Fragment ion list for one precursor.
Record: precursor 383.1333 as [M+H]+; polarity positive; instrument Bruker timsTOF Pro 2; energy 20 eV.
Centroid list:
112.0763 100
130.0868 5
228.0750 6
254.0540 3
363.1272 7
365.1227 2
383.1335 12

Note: [M+H]+ assumed; M = 383.1333 - 1.0073 = 382.1260 Da.
138 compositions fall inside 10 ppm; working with C17H17F3N4O3 (+2.0 ppm; RDBE 10).
Fragment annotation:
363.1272 C17H17F2N4O3+, loss of hydrogen fluoride (FH)
228.0750 C10H9F3N3+, loss of C7H9NO3
130.0868 C6H12NO2+, loss of C11H6F3N3O
112.0763 C6H10NO+, loss of C11H8F3N3O2
Assigned: rac-(1R,3S)-3-({[1-phenyl-5-(trifluoromethyl)-1H-pyrazol-4-yl]carbamoyl}amino)cyclopentane-1-carboxylic acid / C17H17F3N4O3 / O=C(Nc1cnn(-c2ccccc2)c1C(F)(F)F)NC1CCC(C(=O)O)C1
